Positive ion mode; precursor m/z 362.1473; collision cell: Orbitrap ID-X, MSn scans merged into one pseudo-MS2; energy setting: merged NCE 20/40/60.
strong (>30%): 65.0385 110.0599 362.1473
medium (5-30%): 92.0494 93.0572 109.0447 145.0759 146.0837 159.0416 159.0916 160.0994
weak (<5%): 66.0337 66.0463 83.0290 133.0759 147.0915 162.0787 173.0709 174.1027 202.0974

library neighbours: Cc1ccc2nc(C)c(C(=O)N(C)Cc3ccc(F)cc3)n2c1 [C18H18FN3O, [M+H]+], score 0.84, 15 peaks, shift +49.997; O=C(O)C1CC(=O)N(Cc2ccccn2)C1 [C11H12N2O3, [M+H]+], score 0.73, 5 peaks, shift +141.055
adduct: [M+H]+
formula: C19H18F3N3O
smiles: Cc1ccn2c(C(=O)N(C)Cc3cccc(C(F)(F)F)c3)c(C)nc2c1
